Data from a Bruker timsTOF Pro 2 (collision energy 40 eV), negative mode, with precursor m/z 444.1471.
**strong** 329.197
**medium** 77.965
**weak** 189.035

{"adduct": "[M+Cl]-", "candidate_formulas": "C12H28N9O3PS (+0.9 ppm), C11H21F6N9O (+0.9 ppm), C13H27F4N5O3S (+1.5 ppm), C18H27N5O4S (-1.7 ppm); 108 CHNOPSFCl formulas within 10 ppm", "formula": "C18H27N5O4S", "smiles": "NC(=O)c1ccc(N2CCCCC2)c(NC(=O)C2CCN(S(N)(=O)=O)CC2)c1"}
